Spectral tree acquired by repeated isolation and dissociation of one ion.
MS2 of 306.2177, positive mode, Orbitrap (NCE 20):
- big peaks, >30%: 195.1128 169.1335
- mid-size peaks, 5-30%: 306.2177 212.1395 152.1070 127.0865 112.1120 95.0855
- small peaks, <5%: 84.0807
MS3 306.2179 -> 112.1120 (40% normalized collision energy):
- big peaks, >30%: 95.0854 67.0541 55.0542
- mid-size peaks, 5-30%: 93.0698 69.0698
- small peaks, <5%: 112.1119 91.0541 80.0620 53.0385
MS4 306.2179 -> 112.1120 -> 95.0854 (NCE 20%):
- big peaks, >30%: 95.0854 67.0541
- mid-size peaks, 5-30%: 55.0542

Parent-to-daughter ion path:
C17H28N3O2+ -(C10H14N2O2)-> C7H14N+ -(H3N)-> C7H11+
adduct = [M+H]+
formula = C17H27N3O2
smiles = O=C(NCC1=CCCCC1)NC1CCN(C(=O)C2CC2)CC1
name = 3-[(cyclohex-1-en-1-yl)methyl]-1-(1-cyclopropanecarbonylpiperidin-4-yl)urea
